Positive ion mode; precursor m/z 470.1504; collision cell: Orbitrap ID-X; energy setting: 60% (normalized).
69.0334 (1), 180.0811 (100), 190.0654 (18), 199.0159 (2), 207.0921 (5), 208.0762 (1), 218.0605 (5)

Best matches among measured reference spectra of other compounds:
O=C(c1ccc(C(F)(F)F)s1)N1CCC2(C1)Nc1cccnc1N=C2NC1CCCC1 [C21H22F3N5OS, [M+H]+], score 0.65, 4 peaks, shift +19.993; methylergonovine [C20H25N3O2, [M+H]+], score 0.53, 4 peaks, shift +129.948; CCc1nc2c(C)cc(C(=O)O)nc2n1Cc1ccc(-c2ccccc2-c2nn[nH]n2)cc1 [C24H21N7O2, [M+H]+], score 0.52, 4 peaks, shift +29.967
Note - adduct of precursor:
[M+H]+
Proposed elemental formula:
C22H20F5N3O3
Predicted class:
Dibenzazepines
Predicted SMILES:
CC(C)(C(=O)NCC(F)(F)C(F)(F)F)C(=O)NC1C(=O)Nc2ccccc2-c2ccccc21
